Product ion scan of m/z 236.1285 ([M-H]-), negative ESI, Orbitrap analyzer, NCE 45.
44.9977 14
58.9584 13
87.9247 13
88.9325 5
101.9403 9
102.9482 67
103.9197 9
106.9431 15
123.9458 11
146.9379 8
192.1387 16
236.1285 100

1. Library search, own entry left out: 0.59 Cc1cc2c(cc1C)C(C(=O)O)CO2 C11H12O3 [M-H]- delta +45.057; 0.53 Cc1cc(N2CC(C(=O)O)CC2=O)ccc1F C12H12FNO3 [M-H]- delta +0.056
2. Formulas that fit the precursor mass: C7H20N5O2P (+1.3 ppm), C11H21F2NS (-2.1 ppm), C13H19NO3 (-3.0 ppm), C6H16FN7O2 (+3.5 ppm); 5 CHNOPSFCl formulas within 5 ppm
3. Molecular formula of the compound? C13H19NO3
4. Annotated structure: C(NC(=O)C12CC3CC(CC(C3)C1)C2)C(=O)O
